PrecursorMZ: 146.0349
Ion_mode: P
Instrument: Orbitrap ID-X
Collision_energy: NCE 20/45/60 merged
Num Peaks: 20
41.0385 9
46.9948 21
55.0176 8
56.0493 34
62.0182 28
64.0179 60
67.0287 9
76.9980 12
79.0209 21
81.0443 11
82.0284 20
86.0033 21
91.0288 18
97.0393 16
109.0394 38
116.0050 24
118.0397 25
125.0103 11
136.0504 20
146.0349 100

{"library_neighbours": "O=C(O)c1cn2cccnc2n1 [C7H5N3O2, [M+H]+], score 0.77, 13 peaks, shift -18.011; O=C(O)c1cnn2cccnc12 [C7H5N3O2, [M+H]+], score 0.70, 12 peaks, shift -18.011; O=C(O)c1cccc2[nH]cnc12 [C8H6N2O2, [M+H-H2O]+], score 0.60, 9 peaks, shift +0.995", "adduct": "[M+H-H2O]+", "neutral_mass": "163.0382", "candidate_formulas": "C7H5N3O2 (+0.1 ppm)", "formula": "C7H5N3O2", "fragments": "118.0397 C6H4N3+", "neutral_losses": "CO (carbon monoxide) to 118.0397", "smiles": "O=C(O)c1ncn2cccnc12"}
